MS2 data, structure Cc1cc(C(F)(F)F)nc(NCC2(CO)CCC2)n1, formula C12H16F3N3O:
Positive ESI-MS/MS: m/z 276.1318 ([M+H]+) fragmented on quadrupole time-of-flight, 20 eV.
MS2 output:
276.1320;47 (C12H17F3N3O+), 258.1215;48 (C12H15F3N3+), 190.0593;100 (C7H7F3N3+), 178.0594;66 (C6H7F3N3+), 158.0530;2 (C6H6F2N3+), 81.0701;18 (C6H9+), 79.0544;4 (C6H7+)
